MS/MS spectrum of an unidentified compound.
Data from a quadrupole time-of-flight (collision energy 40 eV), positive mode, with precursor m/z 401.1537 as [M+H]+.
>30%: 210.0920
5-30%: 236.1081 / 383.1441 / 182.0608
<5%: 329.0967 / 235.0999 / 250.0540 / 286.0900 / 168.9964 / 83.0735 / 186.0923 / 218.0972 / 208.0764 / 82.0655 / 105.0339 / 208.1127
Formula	C21H24N2O4S
Smiles	O=C(c1cccc(S(=O)(=O)N2CCCC(O)C2)c1)N1CCCc2ccccc21
